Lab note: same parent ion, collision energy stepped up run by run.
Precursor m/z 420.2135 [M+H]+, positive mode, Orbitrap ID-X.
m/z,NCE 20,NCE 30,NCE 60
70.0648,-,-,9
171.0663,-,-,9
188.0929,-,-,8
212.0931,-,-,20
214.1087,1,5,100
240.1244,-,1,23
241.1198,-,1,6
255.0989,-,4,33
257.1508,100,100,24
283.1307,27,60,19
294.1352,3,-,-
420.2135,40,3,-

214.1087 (C11H12N5+) becomes the base peak at high energy, while 257.1508 (C13H17N6+) holds that role at low energy.
formula: C22H25N7O2
smiles: C1CN(c2ccc(Nc3cccnc3)nn2)CCN1C(=O)Nc1ccccc1OCC
